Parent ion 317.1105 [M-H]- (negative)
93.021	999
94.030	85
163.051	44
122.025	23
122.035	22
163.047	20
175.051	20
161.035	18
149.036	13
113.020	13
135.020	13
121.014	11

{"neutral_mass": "318.1180", "formula": "C17H16F2N2O2", "precursor_ion": "C17H15F2N2O2-", "name": "5-[4-(3,4-difluorophenyl)piperidine-1-carbonyl]pyridin-2-ol", "smiles": "C1CN(C(=O)c2ccc(O)nc2)CCC1c1ccc(F)c(F)c1", "instrument": "Bruker timsTOF Pro 2", "collision_energy": "60 eV", "ccs": "192.6"}
